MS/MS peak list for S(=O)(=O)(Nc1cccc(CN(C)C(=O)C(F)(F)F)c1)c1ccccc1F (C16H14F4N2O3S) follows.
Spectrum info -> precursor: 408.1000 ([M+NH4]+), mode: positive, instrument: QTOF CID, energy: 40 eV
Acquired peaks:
DOMINANT (> 30 %): 173.077 180.082 [C10H11FNO+] 183.061 [C10H9F2O+] 200.088 [C10H12F2NO+] 264.049 [C13H11FNO2S+]
INTERMEDIATE (5–30 %): 104.050 [C4H7FNO+] 153.071 185.065 198.072 199.080 232.082
MINOR (≤ 5 %): 106.066 107.074 133.046 135.092 [C8H11N2+] 140.032 [C4H5F3NO+] 152.063 159.061 214.071 216.083
Collision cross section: 182.3
